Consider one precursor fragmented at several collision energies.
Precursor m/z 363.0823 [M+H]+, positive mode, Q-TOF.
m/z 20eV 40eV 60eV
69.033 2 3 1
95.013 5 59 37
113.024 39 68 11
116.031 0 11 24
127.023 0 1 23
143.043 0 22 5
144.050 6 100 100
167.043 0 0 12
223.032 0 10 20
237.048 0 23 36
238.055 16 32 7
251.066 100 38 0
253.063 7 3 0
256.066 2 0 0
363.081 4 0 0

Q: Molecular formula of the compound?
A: C14H16F2N2O5S
Q: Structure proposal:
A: CCCS(=O)(=O)Nc1cc(NC(=O)C2(C(=O)O)CC2)c(F)cc1F
